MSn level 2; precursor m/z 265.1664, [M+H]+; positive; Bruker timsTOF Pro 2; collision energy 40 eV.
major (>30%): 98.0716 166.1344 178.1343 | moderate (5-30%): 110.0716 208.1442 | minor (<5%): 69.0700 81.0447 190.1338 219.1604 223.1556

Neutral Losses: C2H2O (ketene) to 223.1556
Formula: C13H20N4O2
Smiles: CC(=O)NCC(=O)Nc1cc(C2CCCC2)nn1C
